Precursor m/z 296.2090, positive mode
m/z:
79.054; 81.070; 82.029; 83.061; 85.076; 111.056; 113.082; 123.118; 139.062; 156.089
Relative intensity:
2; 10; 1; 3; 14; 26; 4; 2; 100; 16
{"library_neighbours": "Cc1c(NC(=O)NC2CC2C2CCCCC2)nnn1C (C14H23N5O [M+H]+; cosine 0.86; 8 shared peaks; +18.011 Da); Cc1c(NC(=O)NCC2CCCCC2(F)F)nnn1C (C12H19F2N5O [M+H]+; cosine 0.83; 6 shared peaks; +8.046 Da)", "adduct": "[M+H]+", "formula": "C14H25N5O2", "smiles": "Cc1c(NC(=O)NC(C)(CO)C2CCCCC2)nnn1C", "instrument": "Bruker timsTOF Pro 2", "collision_energy": "40 eV", "ccs": "172.3"}
